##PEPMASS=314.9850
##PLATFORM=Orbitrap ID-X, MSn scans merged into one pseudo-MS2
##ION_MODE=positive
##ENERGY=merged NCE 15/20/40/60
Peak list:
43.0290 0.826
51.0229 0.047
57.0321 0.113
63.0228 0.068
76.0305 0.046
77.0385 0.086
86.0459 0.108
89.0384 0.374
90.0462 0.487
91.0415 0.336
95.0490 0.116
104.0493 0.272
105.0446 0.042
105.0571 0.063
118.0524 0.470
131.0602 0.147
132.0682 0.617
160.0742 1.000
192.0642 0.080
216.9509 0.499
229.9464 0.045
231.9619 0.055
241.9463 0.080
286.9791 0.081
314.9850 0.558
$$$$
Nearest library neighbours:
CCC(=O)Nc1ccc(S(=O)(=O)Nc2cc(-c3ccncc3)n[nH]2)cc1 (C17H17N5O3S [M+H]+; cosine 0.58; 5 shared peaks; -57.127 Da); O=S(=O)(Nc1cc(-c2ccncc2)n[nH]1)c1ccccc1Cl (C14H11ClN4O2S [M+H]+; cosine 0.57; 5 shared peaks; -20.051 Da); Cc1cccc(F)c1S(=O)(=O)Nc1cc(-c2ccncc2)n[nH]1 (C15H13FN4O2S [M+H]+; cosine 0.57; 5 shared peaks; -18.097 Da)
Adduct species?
[M+H]+
So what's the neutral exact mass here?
313.9777
What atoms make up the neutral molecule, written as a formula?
C8H7IN6
Which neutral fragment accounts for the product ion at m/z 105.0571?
CHIN5
Substructure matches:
benzene ring
Identify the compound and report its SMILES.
Nc1nnnn1N=Cc1cccc(I)c1
